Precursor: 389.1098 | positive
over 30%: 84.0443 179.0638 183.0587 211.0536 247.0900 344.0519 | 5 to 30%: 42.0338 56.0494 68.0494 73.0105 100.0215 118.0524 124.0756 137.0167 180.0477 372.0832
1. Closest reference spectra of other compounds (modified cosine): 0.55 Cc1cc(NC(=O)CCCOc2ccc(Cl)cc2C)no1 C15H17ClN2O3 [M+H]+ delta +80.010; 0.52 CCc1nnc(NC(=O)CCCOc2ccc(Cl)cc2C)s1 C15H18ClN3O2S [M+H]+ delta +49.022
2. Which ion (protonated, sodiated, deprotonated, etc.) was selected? [M+H]+
3. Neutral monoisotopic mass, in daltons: 388.1028
4. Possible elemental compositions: C18H20N4O2S2 (-0.6 ppm), C17H24O6S2 (+2.8 ppm), C20H21ClN2O2S (+3.3 ppm), C11H17N8O6P (+4.3 ppm); 84 CHNOPSFCl formulas within 5 ppm
5. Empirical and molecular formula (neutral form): C18H20N4O2S2
6. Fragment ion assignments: 344.0519 C16H14N3O2S2+; 247.0900 C13H15N2OS+; 211.0536 C9H11N2O2S+; 183.0587 C8H11N2OS+; 179.0638 C9H11N2S+
7. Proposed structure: CCC(Sc1nc(=O)cc(C)[nH]1)C(=O)Nc1sc2c(c1C#N)CCCC2
8. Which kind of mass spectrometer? Orbitrap ID-X, MSn scans merged into one pseudo-MS2
9. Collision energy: stepped or merged NCE 15/20/30/40/60
